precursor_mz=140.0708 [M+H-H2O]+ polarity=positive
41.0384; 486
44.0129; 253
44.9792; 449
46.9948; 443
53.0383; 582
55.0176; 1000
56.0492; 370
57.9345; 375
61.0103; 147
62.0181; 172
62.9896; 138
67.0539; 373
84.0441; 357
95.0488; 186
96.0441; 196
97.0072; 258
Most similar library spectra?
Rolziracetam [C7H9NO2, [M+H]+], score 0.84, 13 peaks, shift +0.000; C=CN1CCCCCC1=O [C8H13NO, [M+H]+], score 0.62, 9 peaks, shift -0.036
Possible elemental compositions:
C7H11NO3 (+1.2 ppm)
Elemental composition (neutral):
C7H11NO3
Formula, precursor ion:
C7H10NO2+
Which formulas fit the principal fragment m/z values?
96.0441 C5H6NO+; 84.0441 C4H6NO+; 67.0539 C5H7+; 56.0492 C3H6N+; 55.0176 C3H3O+; 53.0383 C4H5+; 44.0129 CH2NO+; 41.0384 C3H5+
What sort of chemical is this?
Organoheterocyclic compounds > Pyrrolidines
Which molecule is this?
3-(5-oxopyrrolidin-2-yl)propanoic acid
Write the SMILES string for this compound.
O=C(O)CCC1CCC(=O)N1
Instrument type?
Orbitrap ID-X
Collision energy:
60% (normalized)
